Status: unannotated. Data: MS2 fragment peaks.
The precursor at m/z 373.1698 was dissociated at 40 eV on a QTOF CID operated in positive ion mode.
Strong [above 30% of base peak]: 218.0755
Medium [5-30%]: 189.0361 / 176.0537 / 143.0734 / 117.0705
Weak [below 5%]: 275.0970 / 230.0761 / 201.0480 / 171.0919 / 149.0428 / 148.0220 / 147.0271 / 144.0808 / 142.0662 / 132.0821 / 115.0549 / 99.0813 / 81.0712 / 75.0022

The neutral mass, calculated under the [M+H]+ assumption, is 373.1698 - 1.0073 = 372.1625 Da.
Taking C19H24N4O2S from the 83 candidates at 10 ppm (+1.4 ppm error, RDBE 10).
My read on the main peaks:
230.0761 C12H12N3S+, loss of C7H13NO2
218.0755 C11H12N3S+, loss of C8H13NO2
117.0705 C9H9+, loss of C10H16N4O2S
115.0549 C9H7+, loss of C10H18N4O2S
Bond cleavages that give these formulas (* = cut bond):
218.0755 *Nc1nnc(C2(c3ccccc3)CC2)s1
117.0705 *C1(c2ccccc2)CC1
115.0549 *C1(c2ccccc2)CC1
The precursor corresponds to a C19H24N4O2S species with structure CC(C)CCC(=O)NCC(=O)Nc1nnc(C2(c3ccccc3)CC2)s1.
